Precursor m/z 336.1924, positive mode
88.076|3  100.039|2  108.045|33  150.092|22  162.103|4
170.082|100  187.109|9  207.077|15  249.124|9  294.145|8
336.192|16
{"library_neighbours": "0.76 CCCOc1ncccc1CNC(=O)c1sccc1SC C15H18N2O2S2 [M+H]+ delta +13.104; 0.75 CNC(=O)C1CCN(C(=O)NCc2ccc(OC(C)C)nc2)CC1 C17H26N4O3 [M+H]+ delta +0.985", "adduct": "[M+H]+", "candidate_formulas": "C10H25N9O2S (-0.2 ppm), C17H25N3O4 (+1.8 ppm), C15H22FN7O (-5.6 ppm), C8H24F3N9S (+7.1 ppm), C12H23F2N7O2 (-9.0 ppm); 27 CHNOPSFCl formulas within 10 ppm", "formula": "C17H25N3O4", "precursor_ion": "C17H26N3O4+", "smiles": "C(CC(=O)N1CCOCC1)C(=O)NCc1ccc(OC(C)C)nc1", "instrument": "Bruker timsTOF Pro 2", "collision_energy": "20 eV", "ccs": "182.9"}
